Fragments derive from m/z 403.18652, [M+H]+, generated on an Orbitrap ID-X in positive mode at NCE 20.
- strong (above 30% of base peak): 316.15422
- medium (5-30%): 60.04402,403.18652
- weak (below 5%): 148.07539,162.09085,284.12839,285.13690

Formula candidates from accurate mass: C21H26N2O6 (+0.4 ppm), C16H29F3N2O4S (-1.9 ppm), C18H30ClF3O4 (+1.9 ppm); 56 CHNOPSFCl formulas within 5 ppm. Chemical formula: C21H26N2O6. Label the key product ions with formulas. 316.15422 C18H22NO4+, 148.07539 C9H10NO+, 60.04402 C2H6NO+. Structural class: Phenylpropanoids and polyketides > Stilbenes. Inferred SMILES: COc1ccc(C=Cc2cc(OC)c(OC)c(OC)c2)cc1NC(=O)C(N)CO. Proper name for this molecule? Ombrabulin.
